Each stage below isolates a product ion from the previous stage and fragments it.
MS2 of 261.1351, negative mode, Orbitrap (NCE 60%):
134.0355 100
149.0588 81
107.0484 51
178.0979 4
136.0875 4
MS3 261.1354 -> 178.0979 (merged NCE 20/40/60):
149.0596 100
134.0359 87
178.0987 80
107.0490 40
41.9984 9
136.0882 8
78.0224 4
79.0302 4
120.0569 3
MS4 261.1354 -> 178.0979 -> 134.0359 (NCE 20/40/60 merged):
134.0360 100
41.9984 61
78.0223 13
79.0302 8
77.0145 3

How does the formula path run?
C13H17N4O2- -(C4H5NO)-> C9H12N3O- -(C3H8)-> C6H4N3O-
Q: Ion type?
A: [M-H]-
Q: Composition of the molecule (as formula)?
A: C13H18N4O2
Q: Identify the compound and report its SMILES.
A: CCN(C(C)=O)c1ccc(NC(=O)NC2CC2)cn1
